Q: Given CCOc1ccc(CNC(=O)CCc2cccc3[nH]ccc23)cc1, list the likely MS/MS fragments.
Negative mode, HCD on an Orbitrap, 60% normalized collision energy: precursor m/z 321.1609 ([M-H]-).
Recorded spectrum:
41.9980  105 <CNO->, 116.0499  32 <C8H6N->, 120.0448  934 <C7H6NO->, 129.0577  322 <C9H7N->, 142.0654  999 <C10H8N->, 143.0734  37 <C10H9N->, 162.0552  91 <C9H8NO2->, 170.0603  33 <C11H8NO->, 185.0710  23 <C11H9N2O->, 187.0867  170 <C11H11N2O->
